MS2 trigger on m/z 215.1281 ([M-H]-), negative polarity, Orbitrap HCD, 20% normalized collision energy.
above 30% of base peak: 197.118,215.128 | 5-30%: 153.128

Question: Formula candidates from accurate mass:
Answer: C12H21FS (+2.7 ppm), C11H20O4 (-3.6 ppm)
Question: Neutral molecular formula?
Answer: C11H20O4
Question: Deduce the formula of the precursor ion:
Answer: C11H19O4-
Question: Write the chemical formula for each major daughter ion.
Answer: 197.118 C11H17O3-, 153.128 C10H17O-
Question: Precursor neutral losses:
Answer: H2O (water) to 197.118
Question: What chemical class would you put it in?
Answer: Lipids and lipid-like molecules > Fatty Acyls > Fatty acids and conjugates
Question: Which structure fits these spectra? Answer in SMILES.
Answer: O=C(O)CCCCCCCCCC(=O)O
Question: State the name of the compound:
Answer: Undecanedioic acid
